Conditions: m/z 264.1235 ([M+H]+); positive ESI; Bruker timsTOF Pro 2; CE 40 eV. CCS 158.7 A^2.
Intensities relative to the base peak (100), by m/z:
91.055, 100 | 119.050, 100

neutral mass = 263.1158
candidate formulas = C14H17NO4 (+1.8 ppm), C7H14F5N5 (-2.7 ppm), C8H18N5O3P (+5.7 ppm), C7H14FN7O3 (+7.6 ppm); 14 CHNOPSFCl formulas within 10 ppm
formula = C14H17NO4
groups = carboxylic acid, amide, benzene ring, morpholine
smiles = Cc1cccc(C(=O)N2CCOC(CC(=O)O)C2)c1
